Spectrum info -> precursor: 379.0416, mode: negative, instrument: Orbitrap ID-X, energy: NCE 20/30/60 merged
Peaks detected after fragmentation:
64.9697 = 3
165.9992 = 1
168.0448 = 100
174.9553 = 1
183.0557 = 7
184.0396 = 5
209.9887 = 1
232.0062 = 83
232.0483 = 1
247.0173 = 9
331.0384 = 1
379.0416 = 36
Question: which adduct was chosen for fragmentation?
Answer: [M-H]-
Question: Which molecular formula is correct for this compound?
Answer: C16H16N2O5S2
Question: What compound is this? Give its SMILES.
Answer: CSCCC(NS(=O)(=O)c1ccc2c3c(cccc13)C(=O)N2)C(=O)O
Question: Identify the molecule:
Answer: methyl-N-[(2-oxo-1,2-dihydrobenzo[cd]indol-6-yl)sulfonyl]homocysteine
